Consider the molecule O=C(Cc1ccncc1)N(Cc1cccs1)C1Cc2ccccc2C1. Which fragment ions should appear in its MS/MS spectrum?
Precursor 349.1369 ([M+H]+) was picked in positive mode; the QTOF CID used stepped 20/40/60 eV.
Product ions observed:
productMz: [92.0505, 93.0578, 97.0113, 120.0450, 190.0691, 230.1009, 349.1376]
h: [4, 31, 100, 21, 14, 4, 96]
CCS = 189.5
